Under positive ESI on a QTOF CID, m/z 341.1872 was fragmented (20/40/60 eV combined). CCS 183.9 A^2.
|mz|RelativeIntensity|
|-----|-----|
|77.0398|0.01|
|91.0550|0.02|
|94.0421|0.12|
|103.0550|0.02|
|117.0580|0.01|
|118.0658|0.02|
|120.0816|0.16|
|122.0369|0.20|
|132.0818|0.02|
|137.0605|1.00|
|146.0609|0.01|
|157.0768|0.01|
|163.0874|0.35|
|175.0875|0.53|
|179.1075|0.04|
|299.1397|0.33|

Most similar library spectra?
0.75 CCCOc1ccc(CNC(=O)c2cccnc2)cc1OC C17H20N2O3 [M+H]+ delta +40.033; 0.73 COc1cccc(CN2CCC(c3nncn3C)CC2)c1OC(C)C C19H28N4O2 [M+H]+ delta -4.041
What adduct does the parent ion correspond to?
[M+H]+
Neutral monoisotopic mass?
340.1787
Which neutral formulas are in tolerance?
C20H24N2O3 (+3.6 ppm), C15H30FO5P (-4.6 ppm), C10H22F2N8O3 (+4.8 ppm), C12H28N4O5S (+5.5 ppm); 40 CHNOPSFCl formulas within 10 ppm
Top-ranked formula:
C20H24N2O3
Which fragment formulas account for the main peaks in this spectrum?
299.1397 C17H19N2O3+; 175.0875 C10H11N2O+; 163.0874 C9H11N2O+; 137.0605 C8H9O2+; 122.0369 C7H6O2+
Propose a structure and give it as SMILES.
COc1cc(CNc2ccc3c(c2)C(=O)NCC3)ccc1OC(C)C
Compound:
7-({[3-methoxy-4-(propan-2-yloxy)phenyl]methyl}amino)-1,2,3,4-tetrahydroisoquinolin-1-one
